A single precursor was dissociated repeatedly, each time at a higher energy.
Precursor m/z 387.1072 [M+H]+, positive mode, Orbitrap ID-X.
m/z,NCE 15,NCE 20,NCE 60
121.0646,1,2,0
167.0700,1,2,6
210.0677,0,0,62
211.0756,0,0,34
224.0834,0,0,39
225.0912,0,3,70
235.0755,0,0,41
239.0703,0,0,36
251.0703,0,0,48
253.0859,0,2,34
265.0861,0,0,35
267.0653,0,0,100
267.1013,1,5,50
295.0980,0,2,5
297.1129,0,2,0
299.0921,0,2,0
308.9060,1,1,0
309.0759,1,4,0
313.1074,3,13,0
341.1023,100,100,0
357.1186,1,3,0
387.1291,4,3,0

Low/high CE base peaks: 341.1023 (C19H17O6+) / 267.0653 (C16H11O4+).
Which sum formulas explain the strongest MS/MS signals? 341.1023 C19H17O6+, 313.1074 C18H17O5+, 267.1013 C17H15O3+, 267.0653 C16H11O4+, 265.0861 C17H13O3+, 253.0859 C16H13O3+, 251.0703 C16H11O3+, 239.0703 C15H11O3+
Best-fit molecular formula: C20H18O8
Which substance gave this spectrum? Terphenolide
Any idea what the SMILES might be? COc1cc(-c2ccc(O)cc2)c(OC)c(O)c1C1=CC(=O)OC1CC(=O)O
